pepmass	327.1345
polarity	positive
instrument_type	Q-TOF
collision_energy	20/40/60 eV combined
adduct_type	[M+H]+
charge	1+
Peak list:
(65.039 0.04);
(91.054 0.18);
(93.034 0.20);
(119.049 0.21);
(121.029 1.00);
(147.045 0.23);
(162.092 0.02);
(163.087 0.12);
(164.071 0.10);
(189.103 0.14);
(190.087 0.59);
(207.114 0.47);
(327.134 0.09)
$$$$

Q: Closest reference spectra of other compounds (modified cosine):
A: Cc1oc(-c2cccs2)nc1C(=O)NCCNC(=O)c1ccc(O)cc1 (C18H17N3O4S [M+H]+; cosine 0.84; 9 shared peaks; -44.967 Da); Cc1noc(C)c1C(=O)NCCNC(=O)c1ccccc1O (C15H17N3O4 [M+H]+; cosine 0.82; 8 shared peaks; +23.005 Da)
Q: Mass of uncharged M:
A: 326.1267
Q: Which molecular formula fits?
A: C18H18N2O4
Q: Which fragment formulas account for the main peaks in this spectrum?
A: 207.114 C11H15N2O2+; 190.087 C11H12NO2+; 189.103 C11H13N2O+; 147.045 C9H7O2+; 121.029 C7H5O2+; 119.049 C8H7O+; 93.034 C6H5O+; 91.054 C7H7+
Q: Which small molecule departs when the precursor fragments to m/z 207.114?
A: C7H4O2
Q: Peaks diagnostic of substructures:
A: 91.054 = benzyl/tropylium
Q: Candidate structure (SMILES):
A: O=C(NCCNC(=O)c1ccc2c(c1)COC2)c1ccc(O)cc1
Q: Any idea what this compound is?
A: N-{2-[(1,3-dihydro-2-benzofuran-5-yl)formamido]ethyl}-4-hydroxybenzamide
